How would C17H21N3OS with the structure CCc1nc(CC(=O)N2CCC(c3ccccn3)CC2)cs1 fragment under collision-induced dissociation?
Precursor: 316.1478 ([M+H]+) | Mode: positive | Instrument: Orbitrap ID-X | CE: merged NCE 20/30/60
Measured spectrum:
44.9792:41 70.9947:343 117.0571:34[C8H7N+] 118.0649:30[C8H8N+] 126.0370:537[C6H8NS+] 131.0728:44[C9H9N+] 144.0477:52 146.0963:489[C10H12N+] 154.0322:816[C7H8NOS+] 161.1073:90[C10H13N2+] 163.1231:999[C10H15N2+] 316.1480:415[C17H22N3OS+]
